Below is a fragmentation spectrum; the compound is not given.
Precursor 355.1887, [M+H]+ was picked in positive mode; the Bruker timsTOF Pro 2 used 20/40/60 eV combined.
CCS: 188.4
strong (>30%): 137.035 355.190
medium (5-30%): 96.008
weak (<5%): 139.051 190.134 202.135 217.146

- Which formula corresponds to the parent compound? C18H22N6O2
- Any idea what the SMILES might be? COc1ncc(C(=O)N2CC(c3nc(C4CC4)n[nH]3)C(C3CC3)C2)cn1
